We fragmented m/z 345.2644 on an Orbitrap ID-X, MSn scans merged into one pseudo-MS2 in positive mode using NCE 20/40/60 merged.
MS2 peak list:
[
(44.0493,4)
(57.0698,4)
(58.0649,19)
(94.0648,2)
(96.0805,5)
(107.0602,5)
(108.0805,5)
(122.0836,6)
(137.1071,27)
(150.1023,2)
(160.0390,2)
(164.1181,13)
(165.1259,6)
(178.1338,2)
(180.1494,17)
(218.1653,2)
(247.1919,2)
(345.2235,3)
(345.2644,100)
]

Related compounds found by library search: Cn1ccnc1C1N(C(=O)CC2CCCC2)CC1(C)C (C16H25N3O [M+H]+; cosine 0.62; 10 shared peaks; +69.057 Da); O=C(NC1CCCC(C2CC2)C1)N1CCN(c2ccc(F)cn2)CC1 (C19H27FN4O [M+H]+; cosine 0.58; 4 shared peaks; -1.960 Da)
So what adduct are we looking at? [M+H]+
Formula: C20H32N4O
For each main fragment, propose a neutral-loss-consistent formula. 180.1494 C10H18N3+; 164.1181 C9H14N3+; 137.1071 C8H13N2+; 122.0836 C7H10N2+; 58.0649 C3H8N+
Which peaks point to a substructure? 57.0698 = butyl cation
DBE: 7
Elucidated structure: CC(C)(C)c1ccc(N2CC3CN(CC4CCCOC4)CC3C2)nn1
